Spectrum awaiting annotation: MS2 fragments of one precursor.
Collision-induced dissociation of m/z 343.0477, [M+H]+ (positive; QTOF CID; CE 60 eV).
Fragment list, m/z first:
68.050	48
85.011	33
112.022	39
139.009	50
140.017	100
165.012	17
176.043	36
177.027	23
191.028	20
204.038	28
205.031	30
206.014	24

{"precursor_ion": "C13H10F3N4O2S+", "formula": "C13H9F3N4O2S", "rdbe": "10", "smiles": "c12c(C)csc1nc(-c1cnc(OCC(F)(F)F)cn1)[nH]c2=O", "name": "5-methyl-2-[5-(2,2,2-trifluoroethoxy)pyrazin-2-yl]-3H,4H-thieno[2,3-d]pyrimidin-4-one"}
